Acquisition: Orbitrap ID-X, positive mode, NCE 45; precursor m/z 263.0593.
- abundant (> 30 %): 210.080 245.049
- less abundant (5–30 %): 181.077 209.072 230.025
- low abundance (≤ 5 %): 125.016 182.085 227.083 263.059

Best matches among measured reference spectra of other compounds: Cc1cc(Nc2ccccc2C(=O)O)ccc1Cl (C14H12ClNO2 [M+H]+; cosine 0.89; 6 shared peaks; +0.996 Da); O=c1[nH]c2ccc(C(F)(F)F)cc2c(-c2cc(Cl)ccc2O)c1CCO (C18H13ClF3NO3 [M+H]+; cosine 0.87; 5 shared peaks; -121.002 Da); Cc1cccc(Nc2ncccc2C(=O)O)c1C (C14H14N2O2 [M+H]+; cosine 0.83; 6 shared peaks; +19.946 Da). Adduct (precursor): [M+H]+. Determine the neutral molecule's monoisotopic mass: 262.0509. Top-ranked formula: C13H11ClN2O2. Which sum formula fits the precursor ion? C13H12ClN2O2+. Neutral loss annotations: H2O (water) to 245.049. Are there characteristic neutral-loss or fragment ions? 125.016 = chlorobenzyl. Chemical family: Pyridines and derivatives / Pyridinecarboxylic acids and derivatives. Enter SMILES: Cc1c(Cl)cccc1Nc1ncccc1C(=O)O. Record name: Clonixin.
